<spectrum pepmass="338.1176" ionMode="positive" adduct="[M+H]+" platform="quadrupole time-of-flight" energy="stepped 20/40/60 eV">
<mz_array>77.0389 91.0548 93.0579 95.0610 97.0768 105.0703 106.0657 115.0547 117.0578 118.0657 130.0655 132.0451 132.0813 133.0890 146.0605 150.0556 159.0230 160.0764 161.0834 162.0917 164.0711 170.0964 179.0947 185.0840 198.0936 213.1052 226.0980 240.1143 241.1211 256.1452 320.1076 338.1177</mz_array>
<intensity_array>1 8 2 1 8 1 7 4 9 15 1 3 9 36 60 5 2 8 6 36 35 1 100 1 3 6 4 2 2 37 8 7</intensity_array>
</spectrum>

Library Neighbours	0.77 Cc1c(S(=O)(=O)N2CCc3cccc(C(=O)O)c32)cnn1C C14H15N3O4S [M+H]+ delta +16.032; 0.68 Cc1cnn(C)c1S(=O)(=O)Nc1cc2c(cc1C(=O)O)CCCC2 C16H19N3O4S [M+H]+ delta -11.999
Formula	C15H19N3O4S
Groups	carboxylic acid; aniline nitrogen; sulfonamide; benzene ring; pyrazole
Smiles	Cc1cnn(C)c1S(=O)(=O)Nc1c(C(=O)O)cccc1C(C)C
Name	2-(1,4-dimethyl-1H-pyrazole-5-sulfonamido)-3-(propan-2-yl)benzoic acid
